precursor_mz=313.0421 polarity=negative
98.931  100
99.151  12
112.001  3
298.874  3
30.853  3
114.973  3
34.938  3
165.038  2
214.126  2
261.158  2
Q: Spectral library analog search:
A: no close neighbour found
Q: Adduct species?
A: [M-H]-
Q: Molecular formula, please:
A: C13H15ClN2O3S
Q: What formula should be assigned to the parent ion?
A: C13H14ClN2O3S-
Q: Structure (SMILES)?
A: CCc1onc(C)c1NS(=O)(=O)c1cc(C)ccc1Cl
Q: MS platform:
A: Bruker timsTOF Pro 2
Q: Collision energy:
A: 60 eV
Q: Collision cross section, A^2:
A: 164.4
